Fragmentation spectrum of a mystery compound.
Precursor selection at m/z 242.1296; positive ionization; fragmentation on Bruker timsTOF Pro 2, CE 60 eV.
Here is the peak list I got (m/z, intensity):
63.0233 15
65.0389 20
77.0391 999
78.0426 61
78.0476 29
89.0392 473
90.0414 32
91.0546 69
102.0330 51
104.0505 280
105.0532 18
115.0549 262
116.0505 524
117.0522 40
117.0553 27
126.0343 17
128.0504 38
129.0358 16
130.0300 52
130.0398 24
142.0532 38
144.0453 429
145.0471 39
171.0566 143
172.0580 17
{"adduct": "[M+H]+", "neutral_mass": "241.1215", "precursor_ion": "C14H16N3O+", "fragments": "171.0566 C10H7N2O+; 142.0532 C9H6N2+; 128.0504 C9H6N+; 77.0391 C6H5+", "diagnostic_ions": "77.0391 = phenyl", "formula": "C14H15N3O", "rdbe": "9", "groups": "amide, benzene ring, pyrazole", "smiles": "C1CC1CNC(=O)c1c[nH]nc1-c1ccccc1"}
